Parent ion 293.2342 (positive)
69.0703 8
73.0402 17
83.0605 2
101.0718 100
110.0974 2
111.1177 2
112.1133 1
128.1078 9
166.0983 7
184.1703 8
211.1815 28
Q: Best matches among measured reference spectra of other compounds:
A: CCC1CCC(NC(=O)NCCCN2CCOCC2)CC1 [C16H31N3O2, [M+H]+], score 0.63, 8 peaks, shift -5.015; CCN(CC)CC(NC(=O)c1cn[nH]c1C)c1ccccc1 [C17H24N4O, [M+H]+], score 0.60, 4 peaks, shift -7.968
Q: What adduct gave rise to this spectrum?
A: [M+H]+
Q: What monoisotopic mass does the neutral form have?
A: 292.2263
Q: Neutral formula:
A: C16H28N4O
Q: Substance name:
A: 1-(1-cyclohexylethyl)-3-[3-(2-methyl-1H-imidazol-1-yl)propyl]urea
Q: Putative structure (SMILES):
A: Cc1nccn1CCCNC(=O)NC(C)C1CCCCC1
Q: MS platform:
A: Bruker timsTOF Pro 2
Q: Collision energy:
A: 40 eV
Q: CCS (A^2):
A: 178.0
